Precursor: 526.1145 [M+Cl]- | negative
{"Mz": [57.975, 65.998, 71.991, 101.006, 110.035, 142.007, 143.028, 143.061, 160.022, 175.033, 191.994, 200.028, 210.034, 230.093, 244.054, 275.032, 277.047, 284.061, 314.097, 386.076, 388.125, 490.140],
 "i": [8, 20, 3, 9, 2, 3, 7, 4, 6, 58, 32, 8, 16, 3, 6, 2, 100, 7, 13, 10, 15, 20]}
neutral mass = 491.1450
formula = C25H25N5O2S2
precursor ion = C25H25ClN5O2S2-
fragments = 277.047 C13H13N2OS2-, 244.054 C12H10N3OS-, 210.034 C8H8N3O2S-, 142.007 C4H4N3OS-, 101.006 C4H5OS-
groups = amide, thioether, benzene ring, thiazole, pyrimidine
smiles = CCC(Sc1nc(=O)cc(N)n1CCc1ccccc1)C(=O)Nc1nc(-c2ccccc2)cs1
instrument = Orbitrap ID-X
collision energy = merged NCE 15/20/60
